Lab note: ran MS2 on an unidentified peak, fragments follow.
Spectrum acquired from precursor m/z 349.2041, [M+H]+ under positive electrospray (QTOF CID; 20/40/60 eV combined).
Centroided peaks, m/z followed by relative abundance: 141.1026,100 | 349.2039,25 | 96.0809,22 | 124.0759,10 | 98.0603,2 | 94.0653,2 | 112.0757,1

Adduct [M+H]+ -> M = 349.2041 - 1.0073 = 348.1968 Da
Formula: C18H25FN4O2, +1.9 ppm, RDBE 8 (one of 35 candidates at 10 ppm).
Subformula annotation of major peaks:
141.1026 C7H13N2O+, loss of C11H13FN2O
124.0759 C7H10NO+, loss of C11H16FN3O
96.0809 C6H10N+, loss of C12H16FN3O2
We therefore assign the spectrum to CC(C(=O)N1CCN(c2ccc(F)cc2)CC1)N1CCC(C(N)=O)C1, a compound of formula C18H25FN4O2.
